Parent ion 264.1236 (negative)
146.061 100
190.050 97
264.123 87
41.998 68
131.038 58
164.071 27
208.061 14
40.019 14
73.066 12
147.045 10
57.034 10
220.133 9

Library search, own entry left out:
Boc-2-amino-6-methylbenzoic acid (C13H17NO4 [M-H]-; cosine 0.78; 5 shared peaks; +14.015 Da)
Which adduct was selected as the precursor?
[M-H]-
So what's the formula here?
C14H19NO4
Interpret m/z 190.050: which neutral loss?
C4H10O
Structural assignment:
c1c(C(=O)O)cccc1C(C)NC(=O)OC(C)(C)C
What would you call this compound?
(S)-3-(1-TERT-BUTOXYCARBONYLAMINO-ETHYL)-BENZOIC ACID
Instrument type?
Orbitrap ID-X, MSn scans merged into one pseudo-MS2
Energy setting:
merged NCE 20/30/40/60
